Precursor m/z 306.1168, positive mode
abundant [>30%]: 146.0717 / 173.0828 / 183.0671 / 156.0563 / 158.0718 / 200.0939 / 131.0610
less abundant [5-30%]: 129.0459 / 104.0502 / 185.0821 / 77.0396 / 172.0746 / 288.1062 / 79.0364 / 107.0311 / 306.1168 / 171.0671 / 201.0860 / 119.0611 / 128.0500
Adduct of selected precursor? [M+H]+. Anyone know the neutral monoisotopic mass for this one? 305.1088. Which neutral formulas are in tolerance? C14H13F2N5O (+2.3 ppm), C12H18F2N3O2P (-3.1 ppm), C9H20FNO9 (-8.8 ppm); 38 CHNOPSFCl formulas within 10 ppm. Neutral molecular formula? C14H13F2N5O. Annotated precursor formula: C14H14F2N5O+. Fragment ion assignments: 288.1062 C14H12F2N5+; 158.0718 C9H8N3+; 146.0717 C8H8N3+; 131.0610 C5H8FN2O+; 129.0459 C5H6FN2O+; 79.0364 C3H5F2+. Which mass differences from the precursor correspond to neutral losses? H2O (water) to 288.1062. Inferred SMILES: FC(F)CCc1nc(Cc2nncn2-c2ccccc2)no1. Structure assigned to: 5-(3,3-difluoropropyl)-3-[(4-phenyl-4H-1,2,4-triazol-3-yl)methyl]-1,2,4-oxadiazole. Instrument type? Bruker timsTOF Pro 2. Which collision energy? 40 eV. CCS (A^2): 168.5.
